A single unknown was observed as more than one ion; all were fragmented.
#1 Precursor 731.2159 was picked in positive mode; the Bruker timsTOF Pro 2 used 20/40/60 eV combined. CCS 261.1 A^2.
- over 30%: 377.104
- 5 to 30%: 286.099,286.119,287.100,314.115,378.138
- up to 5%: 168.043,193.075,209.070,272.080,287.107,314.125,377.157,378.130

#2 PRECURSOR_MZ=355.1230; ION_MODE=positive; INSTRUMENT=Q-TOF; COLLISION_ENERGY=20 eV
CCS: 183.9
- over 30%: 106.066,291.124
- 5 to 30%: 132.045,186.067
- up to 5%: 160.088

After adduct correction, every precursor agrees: 354.1133 from 731.2159 as [2M+Na]+; 354.1157 from 355.1230 as [M+H]+.
- Which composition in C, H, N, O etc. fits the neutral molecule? C18H18N4O2S
- Major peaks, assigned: from the [M+H]+ precursor, 291.124 C17H15N4O+; 186.067 C10H8N3O+; 132.045 C8H6NO+; 106.066 C7H8N+
- Output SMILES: Cc1c(C(=O)Nc2ccccc2CS(C)=O)cnn1-c1ccccn1
